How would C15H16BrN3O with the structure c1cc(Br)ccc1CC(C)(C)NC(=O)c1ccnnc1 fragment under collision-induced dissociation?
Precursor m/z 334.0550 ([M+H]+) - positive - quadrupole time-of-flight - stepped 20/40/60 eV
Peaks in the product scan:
mz 334.0555; I 100; annotation C15H17BrN3O+
mz 165.0901; I 3; annotation C8H11N3O+
mz 124.0511; I 92; annotation C5H6N3O+
mz 107.0246; I 11; annotation C5H3N2O+
mz 96.0563; I 3; annotation C4H6N3+
mz 81.0455; I 30; annotation C4H5N2+
mz 80.0380; I 3; annotation C4H4N2+
mz 79.0298; I 6; annotation C4H3N2+
Ion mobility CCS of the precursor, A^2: 171.0
